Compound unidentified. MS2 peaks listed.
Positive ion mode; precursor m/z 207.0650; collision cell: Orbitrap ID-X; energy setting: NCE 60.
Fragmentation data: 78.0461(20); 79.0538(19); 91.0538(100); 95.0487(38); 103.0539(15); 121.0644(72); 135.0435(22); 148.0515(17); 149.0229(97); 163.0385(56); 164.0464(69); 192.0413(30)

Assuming [M+H]+, subtracting the adduct gives 207.0650 - 1.0073 = 206.0577 Da for the neutral.
Searched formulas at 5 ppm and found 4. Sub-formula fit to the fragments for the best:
C9H12F2OS +0.2 ppm, 90%
C11H10O4 -0.9 ppm, 100%
C5H11N4O3P +4.1 ppm, 59%
Assigning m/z 135.0435 as C8H7O2+ works for C11H10O4; the same peak has no subformula in C9H12F2OS.
Note: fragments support C11H10O4 best. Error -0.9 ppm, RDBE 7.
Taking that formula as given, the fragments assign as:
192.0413 C10H8O4+, loss of a methyl radical (CH3)
164.0464 C9H8O3+, loss of C2H3O
163.0385 C9H7O3+, loss of C2H4O
149.0229 C8H5O3+, loss of C3H6O
148.0515 C9H8O2+, loss of C2H3O2
135.0435 C8H7O2+, loss of C3H4O2
103.0539 C8H7+, loss of C3H4O4
Biosynthetic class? Shikimates and Phenylpropanoids > Coumarins > Simple coumarins
Top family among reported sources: Rutaceae
Compound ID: citropten; molecular formula C11H10O4; SMILES COc1cc(OC)c2ccc(=O)oc2c1
